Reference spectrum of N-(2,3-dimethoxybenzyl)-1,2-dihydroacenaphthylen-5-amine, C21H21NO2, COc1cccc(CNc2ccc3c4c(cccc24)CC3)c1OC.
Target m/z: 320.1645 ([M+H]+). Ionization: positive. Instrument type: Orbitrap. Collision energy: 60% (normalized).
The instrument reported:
[91.0539, 17] [109.0645, 3] [135.0438, 14] [136.0516, 100] [168.0807, 3] [169.0883, 3] [182.0964, 4]
